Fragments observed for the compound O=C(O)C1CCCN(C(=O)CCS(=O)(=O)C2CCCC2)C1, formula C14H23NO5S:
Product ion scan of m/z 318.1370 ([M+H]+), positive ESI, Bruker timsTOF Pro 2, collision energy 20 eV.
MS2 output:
strong (>30%): 318.138 166.087 184.097
medium (5-30%): 112.076 300.127 120.996 232.065 130.087
CCS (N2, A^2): 171.2
